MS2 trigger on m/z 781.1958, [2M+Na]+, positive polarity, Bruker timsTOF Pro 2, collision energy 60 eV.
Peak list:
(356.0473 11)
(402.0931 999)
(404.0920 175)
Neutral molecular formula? C17H21N3O3S2.
